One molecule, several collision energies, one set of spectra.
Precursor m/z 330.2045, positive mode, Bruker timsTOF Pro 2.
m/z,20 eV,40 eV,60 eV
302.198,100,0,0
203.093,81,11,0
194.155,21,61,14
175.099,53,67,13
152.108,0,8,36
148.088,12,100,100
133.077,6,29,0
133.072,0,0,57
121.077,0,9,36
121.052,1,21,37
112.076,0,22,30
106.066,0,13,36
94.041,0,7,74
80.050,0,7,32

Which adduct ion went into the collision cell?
[M+H]+
Which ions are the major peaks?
194.155 C12H20NO+; 152.108 C9H14NO+; 133.077 C8H9N2+; 121.077 C7H9N2+; 112.076 C6H10NO+; 106.066 C7H8N+; 80.050 C5H6N+
Formula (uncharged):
C16H23N7O
Structural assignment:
CC1CCCCN1C(=O)C1CCN(c2cncc3nnnn23)CC1
Name:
4-(2-methylpiperidine-1-carbonyl)-1-{[1,2,3,4]tetrazolo[1,5-a]pyrazin-5-yl}piperidine
